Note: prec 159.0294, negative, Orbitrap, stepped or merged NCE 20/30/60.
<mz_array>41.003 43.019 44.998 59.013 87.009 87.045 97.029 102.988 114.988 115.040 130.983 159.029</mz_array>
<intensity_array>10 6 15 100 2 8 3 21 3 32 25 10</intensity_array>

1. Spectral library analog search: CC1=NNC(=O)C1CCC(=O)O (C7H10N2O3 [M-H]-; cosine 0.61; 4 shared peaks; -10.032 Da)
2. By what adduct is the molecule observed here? [M-H]-
3. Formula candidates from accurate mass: C6H8O5 (-3.1 ppm)
4. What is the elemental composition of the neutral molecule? C6H8O5
5. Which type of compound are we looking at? Organic acids and derivatives > Keto acids and derivatives > Medium-chain keto acids and derivatives
6. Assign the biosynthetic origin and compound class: Fatty acids; Fatty Acids and Conjugates
7. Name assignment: 2-Oxoadipic acid
8. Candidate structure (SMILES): O=C(O)CCCC(=O)C(=O)O
9. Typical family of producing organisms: Hominidae
